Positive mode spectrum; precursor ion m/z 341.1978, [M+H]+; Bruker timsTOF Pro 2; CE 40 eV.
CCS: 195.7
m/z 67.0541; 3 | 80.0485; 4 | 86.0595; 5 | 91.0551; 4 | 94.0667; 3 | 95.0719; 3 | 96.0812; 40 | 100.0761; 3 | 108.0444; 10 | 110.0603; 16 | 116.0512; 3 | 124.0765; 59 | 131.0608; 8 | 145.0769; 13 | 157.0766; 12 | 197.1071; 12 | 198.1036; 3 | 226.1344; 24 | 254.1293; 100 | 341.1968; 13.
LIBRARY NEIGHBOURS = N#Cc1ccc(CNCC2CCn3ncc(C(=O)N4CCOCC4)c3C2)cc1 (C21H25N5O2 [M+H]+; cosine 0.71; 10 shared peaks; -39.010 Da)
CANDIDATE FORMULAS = C11H26ClFN8O (+0.9 ppm), C19H24N4O2 (+1.8 ppm), C15H29FO7 (+2.3 ppm), C16H30F2O3S (+6.3 ppm), C17H23F3N4 (+8.9 ppm); 37 CHNOPSFCl formulas within 10 ppm
FORMULA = C19H24N4O2
FRAGMENTS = 254.1293 C15H16N3O+; 226.1344 C14H16N3+; 96.0812 C6H10N+
SMILES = c1cc(CN2CCOCC2)cc(-c2noc(C34CCN(CC3)C4)n2)c1
NAME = 4-(3-{3-[(morpholin-4-yl)methyl]phenyl}-1,2,4-oxadiazol-5-yl)-1-azabicyclo[2.2.1]heptane
